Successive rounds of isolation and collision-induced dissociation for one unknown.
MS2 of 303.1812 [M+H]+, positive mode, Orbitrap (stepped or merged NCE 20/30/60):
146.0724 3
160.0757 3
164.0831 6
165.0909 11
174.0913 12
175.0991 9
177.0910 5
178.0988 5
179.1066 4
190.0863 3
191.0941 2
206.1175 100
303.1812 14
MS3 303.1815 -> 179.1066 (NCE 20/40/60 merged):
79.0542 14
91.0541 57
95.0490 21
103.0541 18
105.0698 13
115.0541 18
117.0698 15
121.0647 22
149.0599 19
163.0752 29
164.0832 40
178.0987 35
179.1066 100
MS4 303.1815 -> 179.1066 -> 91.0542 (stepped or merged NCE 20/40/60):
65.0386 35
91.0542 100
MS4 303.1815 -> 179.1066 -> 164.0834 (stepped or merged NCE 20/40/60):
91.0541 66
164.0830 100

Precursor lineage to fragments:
C16H23N4O2+ -(C5H8N4)-> C11H15O2+ -(C4H8O2)-> C7H7+
C16H23N4O2+ -(C5H8N4)-> C11H15O2+ -(CH3)-> C10H12O2+
What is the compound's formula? C16H22N4O2
What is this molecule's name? 2-[(4,5-dimethyl-4H-1,2,4-triazol-3-yl)methyl]-6,7-dimethoxy-1,2,3,4-tetrahydroisoquinoline
Tentative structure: COc1cc2c(cc1OC)CN(Cc1nnc(C)n1C)CC2
